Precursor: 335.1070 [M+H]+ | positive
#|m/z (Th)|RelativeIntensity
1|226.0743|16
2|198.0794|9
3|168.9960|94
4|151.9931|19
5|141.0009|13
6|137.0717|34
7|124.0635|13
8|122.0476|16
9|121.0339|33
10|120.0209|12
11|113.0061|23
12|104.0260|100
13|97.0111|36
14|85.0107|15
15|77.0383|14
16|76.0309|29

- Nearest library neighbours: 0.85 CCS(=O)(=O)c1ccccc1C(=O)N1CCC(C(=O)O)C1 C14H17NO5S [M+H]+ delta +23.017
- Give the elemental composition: C16H18N2O4S
- Any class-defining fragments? 77.0383 = phenyl
- Which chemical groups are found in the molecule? amide, sulfone, methoxy, benzene ring, pyridine
- Report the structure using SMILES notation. CCS(=O)(=O)c1ccccc1C(=O)N(C)c1ccc(OC)nc1
- Instrument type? Bruker timsTOF Pro 2
- Which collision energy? 60 eV
- Collision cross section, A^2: 174.8
